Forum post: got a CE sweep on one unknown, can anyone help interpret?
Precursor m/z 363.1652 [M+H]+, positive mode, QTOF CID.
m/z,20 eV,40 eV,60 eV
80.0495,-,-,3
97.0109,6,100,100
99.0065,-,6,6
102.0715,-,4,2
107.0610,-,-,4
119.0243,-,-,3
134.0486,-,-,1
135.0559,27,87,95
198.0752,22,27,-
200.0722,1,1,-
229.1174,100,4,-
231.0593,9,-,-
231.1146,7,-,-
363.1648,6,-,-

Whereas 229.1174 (C11H18FN2S+) is the most intense fragment under gentle conditions, 97.0109 (C5H5S+) prevails under harsh ones.
Fragments	229.1174 C11H18FN2S+, 198.0752 C10H13FNS+, 135.0559 C7H7N2O+, 97.0109 C5H5S+
Formula	C18H23FN4OS
Smiles	Cc1cnccc1NC(=O)N(C)CC1CC(F)CN1Cc1cccs1
